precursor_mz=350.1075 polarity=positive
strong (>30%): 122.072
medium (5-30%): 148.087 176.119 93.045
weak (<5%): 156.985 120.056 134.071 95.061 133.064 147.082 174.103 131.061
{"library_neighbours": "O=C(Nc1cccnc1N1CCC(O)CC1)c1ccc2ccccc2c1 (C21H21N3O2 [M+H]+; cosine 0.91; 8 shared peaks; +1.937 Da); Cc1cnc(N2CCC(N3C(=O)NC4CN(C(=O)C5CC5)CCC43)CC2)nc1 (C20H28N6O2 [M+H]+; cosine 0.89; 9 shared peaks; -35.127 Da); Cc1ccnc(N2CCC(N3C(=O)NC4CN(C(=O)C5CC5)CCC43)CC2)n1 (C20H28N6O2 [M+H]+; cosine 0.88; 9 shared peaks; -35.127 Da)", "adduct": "[M+H]+", "formula": "C17H17ClFN3O2", "fragments": "176.119 C10H14N3+; 148.087 C8H10N3+; 122.072 C6H8N3+", "smiles": "O=C(Nc1cccnc1N1CCC(O)CC1)c1ccc(Cl)cc1F", "name": "4-chloro-2-fluoro-N-[2-(4-hydroxypiperidin-1-yl)pyridin-3-yl]benzamide", "instrument": "Bruker timsTOF Pro 2", "collision_energy": "40 eV", "ccs": "183.0"}
